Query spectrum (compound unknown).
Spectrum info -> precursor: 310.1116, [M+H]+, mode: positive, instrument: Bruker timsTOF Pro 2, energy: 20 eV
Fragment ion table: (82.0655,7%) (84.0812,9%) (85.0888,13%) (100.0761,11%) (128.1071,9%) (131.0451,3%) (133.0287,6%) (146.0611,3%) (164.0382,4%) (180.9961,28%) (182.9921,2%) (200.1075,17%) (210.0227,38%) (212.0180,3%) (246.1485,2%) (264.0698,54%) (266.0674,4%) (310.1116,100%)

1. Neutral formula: C15H19NO4S
2. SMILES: CCOC1CCN(S(=O)(=O)c2cc3ccccc3o2)CC1
3. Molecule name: 1-(1-benzofuran-2-sulfonyl)-4-ethoxypiperidine
